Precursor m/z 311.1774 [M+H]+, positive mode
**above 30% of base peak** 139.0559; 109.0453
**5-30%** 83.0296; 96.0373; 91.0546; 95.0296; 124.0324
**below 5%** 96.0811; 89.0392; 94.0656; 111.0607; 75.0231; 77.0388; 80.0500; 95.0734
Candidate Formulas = C17H27O3P (+1.1 ppm), C16H23FN2O3 (+2.7 ppm), C12H22N8S (+4.2 ppm), C11H26N4O4S (+8.5 ppm); 26 CHNOPSFCl formulas within 10 ppm
Formula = C16H23FN2O3
Fragments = 139.0559 C8H8FO+; 124.0324 C7H5FO+; 109.0453 C7H6F+; 96.0811 C6H10N+; 96.0373 C6H5F+; 95.0296 C6H4F+; 91.0546 C7H7+; 83.0296 C5H4F+
Smiles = CNC(=O)CC1(O)CCCN(Cc2cc(F)cc(OC)c2)C1
Instrument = Bruker timsTOF Pro 2
Collision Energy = 60 eV
Ccs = 173.1
